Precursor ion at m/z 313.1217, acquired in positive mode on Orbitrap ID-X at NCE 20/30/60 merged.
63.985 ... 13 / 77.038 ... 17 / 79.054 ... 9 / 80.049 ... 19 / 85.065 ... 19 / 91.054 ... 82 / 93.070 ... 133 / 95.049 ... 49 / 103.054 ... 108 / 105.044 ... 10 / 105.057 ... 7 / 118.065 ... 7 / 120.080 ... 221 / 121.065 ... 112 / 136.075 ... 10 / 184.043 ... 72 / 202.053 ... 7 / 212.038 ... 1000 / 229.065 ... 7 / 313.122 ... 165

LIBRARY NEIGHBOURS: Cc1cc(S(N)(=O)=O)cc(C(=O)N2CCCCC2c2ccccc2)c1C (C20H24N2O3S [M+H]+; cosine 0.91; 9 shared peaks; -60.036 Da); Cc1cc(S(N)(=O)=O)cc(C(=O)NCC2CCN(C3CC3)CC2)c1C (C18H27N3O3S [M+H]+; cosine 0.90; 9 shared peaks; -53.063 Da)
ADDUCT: [M+H]+
FORMULA: C14H20N2O4S
RDBE: 6
GROUPS: amide; sulfonamide; benzene ring
SMILES: Cc1cc(S(N)(=O)=O)cc(C(=O)NCC2CCCO2)c1C
